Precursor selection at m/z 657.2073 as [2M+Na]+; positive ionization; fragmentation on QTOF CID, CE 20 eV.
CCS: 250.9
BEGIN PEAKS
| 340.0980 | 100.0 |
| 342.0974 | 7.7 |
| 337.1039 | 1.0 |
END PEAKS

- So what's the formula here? C17H19NO3S
- Formula, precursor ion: C34H38N2NaO6S2+
- What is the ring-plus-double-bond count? 9
